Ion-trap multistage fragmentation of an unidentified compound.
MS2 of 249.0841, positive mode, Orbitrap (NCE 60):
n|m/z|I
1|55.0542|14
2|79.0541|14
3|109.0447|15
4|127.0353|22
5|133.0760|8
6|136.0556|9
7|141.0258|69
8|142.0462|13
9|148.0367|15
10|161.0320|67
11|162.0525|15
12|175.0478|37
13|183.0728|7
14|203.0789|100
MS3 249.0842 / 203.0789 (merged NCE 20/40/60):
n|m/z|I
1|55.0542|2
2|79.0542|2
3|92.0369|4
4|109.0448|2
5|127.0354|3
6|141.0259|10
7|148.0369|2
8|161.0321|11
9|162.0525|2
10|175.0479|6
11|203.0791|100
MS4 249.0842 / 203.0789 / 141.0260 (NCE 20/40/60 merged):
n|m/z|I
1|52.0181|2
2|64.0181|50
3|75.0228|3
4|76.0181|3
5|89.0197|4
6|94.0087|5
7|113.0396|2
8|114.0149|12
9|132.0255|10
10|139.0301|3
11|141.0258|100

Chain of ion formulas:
C10H12F3N2O2+, minus CH2O2 gives C9H10F3N2+, minus C3H7F gives C6H3F2N2+
adduct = [M+H]+
formula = C10H11F3N2O2
smiles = FC(F)(F)c1nn(CC(=O)O)c2c1CCCC2
